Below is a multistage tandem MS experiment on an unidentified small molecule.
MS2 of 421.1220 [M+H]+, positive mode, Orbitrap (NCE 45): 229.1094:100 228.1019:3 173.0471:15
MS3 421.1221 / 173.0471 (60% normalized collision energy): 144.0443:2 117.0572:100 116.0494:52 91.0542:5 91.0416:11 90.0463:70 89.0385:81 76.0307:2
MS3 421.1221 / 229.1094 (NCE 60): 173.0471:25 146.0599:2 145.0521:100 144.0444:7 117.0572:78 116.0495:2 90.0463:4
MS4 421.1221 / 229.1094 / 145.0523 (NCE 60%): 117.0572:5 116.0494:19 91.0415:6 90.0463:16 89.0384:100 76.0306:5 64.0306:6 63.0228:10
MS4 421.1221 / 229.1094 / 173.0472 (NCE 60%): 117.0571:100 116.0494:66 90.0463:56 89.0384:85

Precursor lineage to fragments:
C23H21N2O4S+, minus C13H14NO2S gives C10H7NO2+
C23H21N2O4S+, minus C9H6NO2S gives C14H15NO2+, minus C5H8O gives C9H7NO+
C23H21N2O4S+, minus C9H6NO2S gives C14H15NO2+, minus C4H8 gives C10H7NO2+
- Formula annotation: C23H20N2O4S
- SMILES: CC1(C)CC(=O)c2c(oc3ccc(NS(=O)(=O)c4cccc5cccnc45)cc23)C1
- What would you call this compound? N-(7,7-dimethyl-9-oxo-6,7,8,9-tetrahydrodibenzo[b,d]furan-2-yl)-8-quinolinesulfonamide
